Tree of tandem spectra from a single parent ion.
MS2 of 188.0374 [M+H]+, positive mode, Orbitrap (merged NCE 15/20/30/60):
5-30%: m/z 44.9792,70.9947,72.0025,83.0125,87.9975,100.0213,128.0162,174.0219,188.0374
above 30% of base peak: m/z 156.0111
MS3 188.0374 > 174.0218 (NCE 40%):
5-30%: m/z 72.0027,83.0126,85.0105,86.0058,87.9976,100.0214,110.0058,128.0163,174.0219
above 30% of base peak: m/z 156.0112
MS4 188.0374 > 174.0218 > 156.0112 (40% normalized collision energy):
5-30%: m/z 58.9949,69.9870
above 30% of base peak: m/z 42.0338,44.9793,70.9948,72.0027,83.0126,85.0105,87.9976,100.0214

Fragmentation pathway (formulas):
C7H10NO3S+ -(CH2)-> C6H8NO3S+ -(H2O)-> C6H6NO2S+
1. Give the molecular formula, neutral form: C7H9NO3S
2. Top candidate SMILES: COCc1nc(C)c(C(=O)O)s1
